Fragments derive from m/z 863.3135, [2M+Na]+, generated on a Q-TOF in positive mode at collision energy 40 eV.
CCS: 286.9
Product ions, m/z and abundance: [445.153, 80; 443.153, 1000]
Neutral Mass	420.1620
Formula	C23H24N4O2S
